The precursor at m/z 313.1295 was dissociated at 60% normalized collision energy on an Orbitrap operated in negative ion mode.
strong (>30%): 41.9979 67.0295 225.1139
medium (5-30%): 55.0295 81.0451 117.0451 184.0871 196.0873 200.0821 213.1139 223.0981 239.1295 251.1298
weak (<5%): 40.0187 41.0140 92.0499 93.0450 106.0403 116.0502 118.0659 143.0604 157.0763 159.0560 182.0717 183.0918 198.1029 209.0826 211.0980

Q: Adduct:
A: [M-H]-
Q: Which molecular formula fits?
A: C16H18N4O3
Q: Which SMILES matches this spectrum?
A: Cc1cc(Nc2ccccc2C(=O)O)nc(N2CCOCC2)n1
Q: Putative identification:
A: 2-((6-Methyl-2-morpholin-4-ylpyrimidin-4-yl)amino)benzoic acid
